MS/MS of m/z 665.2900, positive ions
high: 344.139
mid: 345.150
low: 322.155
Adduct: [2M+Na]+
Formula: C16H23N3O2S
Instrument: Bruker timsTOF Pro 2
Collision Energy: 20 eV
Ccs: 255.0
